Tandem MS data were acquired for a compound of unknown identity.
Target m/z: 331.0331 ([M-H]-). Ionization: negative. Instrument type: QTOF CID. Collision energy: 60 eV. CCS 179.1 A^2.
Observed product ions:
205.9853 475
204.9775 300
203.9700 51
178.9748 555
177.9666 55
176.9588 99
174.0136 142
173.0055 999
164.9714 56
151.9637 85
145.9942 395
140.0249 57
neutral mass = 332.0402
precursor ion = C14H11N4O2S2-
fragments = 205.9853 C8H4N3S2-; 203.9700 C8H2N3S2-
formula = C14H12N4O2S2
rdbe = 11
groups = amide, lactam, benzene ring, thiazole
smiles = C1C(=O)N(C)CC1C(=O)Nc1nc2ccc3scnc3c2s1
